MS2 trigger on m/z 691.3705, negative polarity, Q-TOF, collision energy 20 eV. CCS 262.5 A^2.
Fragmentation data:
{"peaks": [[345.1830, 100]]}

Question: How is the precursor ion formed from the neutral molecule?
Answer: [2M-H]-
Question: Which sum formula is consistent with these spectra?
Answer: C19H26N2O4
